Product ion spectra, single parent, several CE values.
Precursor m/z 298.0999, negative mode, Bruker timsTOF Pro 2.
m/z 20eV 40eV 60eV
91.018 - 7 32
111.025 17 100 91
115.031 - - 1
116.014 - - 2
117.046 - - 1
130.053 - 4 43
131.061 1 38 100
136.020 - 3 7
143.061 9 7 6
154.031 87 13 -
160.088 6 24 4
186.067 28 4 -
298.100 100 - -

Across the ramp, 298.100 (C16H13FN3O2-) is the base peak at the low end and 131.061 (C8H7N2-) at the high end.
- What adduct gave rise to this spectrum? [M-H]-
- Exercise: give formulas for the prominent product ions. 186.067 C10H8N3O-, 160.088 C9H10N3-, 154.031 C7H5FNO2-, 131.061 C8H7N2-, 130.053 C8H6N2-, 111.025 C6H4FO-, 91.018 C6H3O-
- Formula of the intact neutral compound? C16H14FN3O2
- Give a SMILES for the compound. c1ccc2[nH]c(CCNC(=O)c3c(O)cccc3F)nc2c1
